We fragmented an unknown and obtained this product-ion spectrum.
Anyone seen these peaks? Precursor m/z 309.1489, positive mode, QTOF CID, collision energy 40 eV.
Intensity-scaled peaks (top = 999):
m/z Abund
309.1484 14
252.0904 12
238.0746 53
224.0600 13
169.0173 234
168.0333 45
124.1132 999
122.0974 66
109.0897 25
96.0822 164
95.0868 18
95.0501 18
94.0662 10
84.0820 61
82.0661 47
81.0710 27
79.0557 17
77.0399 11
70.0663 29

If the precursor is [M+H]+, then M = 309.1489 - 1.0073 = 308.1416 Da.
10 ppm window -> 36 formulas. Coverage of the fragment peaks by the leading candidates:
C15H21ClN4O +4.0 ppm, 94%
C14H21N4O2P +4.6 ppm, 95%
C13H17FN6O2 +6.2 ppm, 95%
C13H25FN2OS2 +7.8 ppm, 96%
Equal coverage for C15H21ClN4O and C13H25FN2OS2 in the MS/MS; the formula we report is C15H21ClN4O (+4.0 ppm, RDBE 7).
Fragment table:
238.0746 C11H13ClN3O+, loss of C4H9N
169.0173 C7H6ClN2O+, loss of C8H16N2
168.0333 C7H7ClN3+, loss of C8H15NO
124.1132 C8H14N+, loss of C7H8ClN3O
122.0974 C8H12N+, loss of C7H10ClN3O
96.0822 C6H10N+, loss of C9H12ClN3O
84.0820 C5H10N+, loss of C10H12ClN3O; tetrahydropyridinium (piperidine type)
82.0661 C5H8N+, loss of C10H14ClN3O
Cleaved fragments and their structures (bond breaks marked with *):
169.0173 *C(=O)c1[nH]nc(C2CC2)c1Cl
124.1132 *C1CCN(C2CC2)CC1
122.0974 *C1CCN(C2CC2)CC1
Structure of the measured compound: 4-chloro-3-cyclopropyl-N-(1-cyclopropylpiperidin-4-yl)-1H-pyrazole-5-carboxamide, C15H21ClN4O, O=C(NC1CCN(C2CC2)CC1)c1[nH]nc(C2CC2)c1Cl.
